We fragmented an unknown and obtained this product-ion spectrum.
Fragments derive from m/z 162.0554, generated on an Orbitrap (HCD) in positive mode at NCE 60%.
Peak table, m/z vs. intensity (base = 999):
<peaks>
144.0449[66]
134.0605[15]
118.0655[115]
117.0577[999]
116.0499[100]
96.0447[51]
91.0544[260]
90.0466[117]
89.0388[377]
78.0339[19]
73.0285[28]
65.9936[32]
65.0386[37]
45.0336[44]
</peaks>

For [M+H]+ the neutral molecule weighs 162.0554 - 1.0073 = 161.0481.
Against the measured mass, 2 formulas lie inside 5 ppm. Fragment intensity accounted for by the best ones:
C9H7NO2 +2.8 ppm, 99%
C6H8FNO3 -4.3 ppm, 7%
C9H7NO2 explains the most fragment signal, so it is taken as the formula (+2.8 ppm, 7 rings plus double bonds).
Which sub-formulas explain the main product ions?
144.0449 C9H6NO+, loss of water (H2O)
118.0655 C8H8N+, loss of carbon dioxide (CO2)
117.0577 C8H7N+, loss of CHO2
116.0499 C8H6N+, loss of formic acid (or H2O + CO) (CH2O2)
Assign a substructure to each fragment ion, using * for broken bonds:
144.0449 *C(=O)c1ccn2ccccc12
118.0655 *c1ccn2ccccc12
117.0577 *c1ccn2ccccc12
116.0499 *c1ccn2ccccc12
These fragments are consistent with Indolizine-1-carboxylic acid, C9H7NO2 (O=C(O)c1ccn2ccccc12).
